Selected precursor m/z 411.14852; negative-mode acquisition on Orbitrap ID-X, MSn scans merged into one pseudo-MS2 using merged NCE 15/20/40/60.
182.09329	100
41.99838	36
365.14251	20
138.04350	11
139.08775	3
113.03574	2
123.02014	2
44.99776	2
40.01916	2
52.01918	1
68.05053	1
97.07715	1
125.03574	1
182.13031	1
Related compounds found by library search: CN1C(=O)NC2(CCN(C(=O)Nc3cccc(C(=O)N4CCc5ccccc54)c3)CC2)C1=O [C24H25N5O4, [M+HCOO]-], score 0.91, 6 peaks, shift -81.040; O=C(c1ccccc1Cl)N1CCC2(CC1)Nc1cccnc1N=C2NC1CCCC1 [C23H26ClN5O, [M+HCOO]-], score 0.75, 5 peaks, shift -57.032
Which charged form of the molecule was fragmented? [M+HCOO]-
Possible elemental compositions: C17H20F2N4O3 (-0.1 ppm), C12H26N6O3S2 (-1.3 ppm), C20H22N4OS (-3.0 ppm), C13H27N4O4PS (+3.4 ppm); 43 CHNOPSFCl formulas within 5 ppm
Molecular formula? C17H20F2N4O3
Peak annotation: 365.14251 C17H19F2N4O3-; 182.09329 C8H12N3O2-; 139.08775 C7H11N2O-; 138.04350 C6H6N2O2-; 41.99838 CNO-
Any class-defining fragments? 41.99838 = cyanate
Deduced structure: CC(NC(=O)N1CCC2(CC1)NC(=O)N(C)C2=O)c1cccc(F)c1F
